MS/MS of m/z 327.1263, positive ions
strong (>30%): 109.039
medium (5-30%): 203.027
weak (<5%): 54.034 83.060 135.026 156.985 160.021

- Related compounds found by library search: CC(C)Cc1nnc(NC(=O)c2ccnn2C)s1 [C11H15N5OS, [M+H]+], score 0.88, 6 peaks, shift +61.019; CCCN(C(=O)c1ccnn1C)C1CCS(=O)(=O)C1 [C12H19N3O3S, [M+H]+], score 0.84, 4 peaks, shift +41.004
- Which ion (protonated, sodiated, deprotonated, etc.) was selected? [M+H]+
- So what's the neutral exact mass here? 326.1201
- Possible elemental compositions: C9H22N6O3S2 (-1.4 ppm), C13H23FO6S (-2.8 ppm), C17H18N4OS (-3.4 ppm), C17H23FOS2 (+4.9 ppm); 28 CHNOPSFCl formulas within 5 ppm
- Give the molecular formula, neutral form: C17H18N4OS
- Major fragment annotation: 203.027 C10H7N2OS+; 109.039 C5H5N2O+; 83.060 C4H7N2+
- 2D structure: CC(C)c1ccc(-c2csc(NC(=O)c3ccnn3C)n2)cc1
- Instrument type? Orbitrap ID-X
- Energy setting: NCE 60%
